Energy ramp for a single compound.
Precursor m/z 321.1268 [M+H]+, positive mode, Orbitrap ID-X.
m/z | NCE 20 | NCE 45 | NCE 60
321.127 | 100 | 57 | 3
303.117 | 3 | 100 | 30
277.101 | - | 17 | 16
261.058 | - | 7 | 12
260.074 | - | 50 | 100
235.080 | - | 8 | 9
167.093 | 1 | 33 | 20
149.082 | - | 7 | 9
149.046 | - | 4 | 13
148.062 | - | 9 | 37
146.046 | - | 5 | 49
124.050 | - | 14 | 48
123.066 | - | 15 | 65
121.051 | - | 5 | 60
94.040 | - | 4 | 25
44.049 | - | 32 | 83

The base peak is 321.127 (C14H15F2N6O+) when the collision energy is low and 260.074 (C12H8F2N5+) when it is high.
Which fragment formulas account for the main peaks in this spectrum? 303.117 C14H13F2N6+, 277.101 C12H11F2N6+, 260.074 C12H8F2N5+, 148.062 C6H6N5+, 146.046 C6H4N5+, 44.049 C2H6N+. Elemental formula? C14H14F2N6O. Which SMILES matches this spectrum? c1c(Nc2nc(NCCO)c3cnn(C)c3n2)ccc(F)c1F.
